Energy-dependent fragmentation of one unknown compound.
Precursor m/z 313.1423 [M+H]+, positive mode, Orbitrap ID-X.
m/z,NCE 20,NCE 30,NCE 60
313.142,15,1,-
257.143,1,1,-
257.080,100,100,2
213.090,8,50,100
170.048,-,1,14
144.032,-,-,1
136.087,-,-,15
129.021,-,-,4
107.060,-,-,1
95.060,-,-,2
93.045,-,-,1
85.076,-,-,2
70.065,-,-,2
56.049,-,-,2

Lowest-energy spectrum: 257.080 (C10H14ClN4O2+) on top. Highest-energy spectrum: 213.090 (C9H14ClN4+) on top.
{"fragments": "257.080 C10H14ClN4O2+, 213.090 C9H14ClN4+, 170.048 C7H9ClN3+, 136.087 C7H10N3+", "formula": "C14H21ClN4O2", "smiles": "Cc1nc(Cl)cc(N2CCN(C(=O)OC(C)(C)C)CC2)n1"}
